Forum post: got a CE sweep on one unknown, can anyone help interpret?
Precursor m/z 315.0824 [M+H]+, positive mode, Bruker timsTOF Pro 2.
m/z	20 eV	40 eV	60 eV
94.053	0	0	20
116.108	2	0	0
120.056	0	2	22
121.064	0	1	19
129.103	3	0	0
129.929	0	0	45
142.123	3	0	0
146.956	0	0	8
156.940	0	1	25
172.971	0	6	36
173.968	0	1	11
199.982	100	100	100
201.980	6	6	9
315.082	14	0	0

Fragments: 199.982 C6H7BrN3+; 173.968 C4H5BrN3+; 156.940 C4H2BrN2+; 120.056 C6H6N3+
Formula: C12H19BrN4O
Smiles: COCCN(CCNc1ncncc1Br)C1CC1
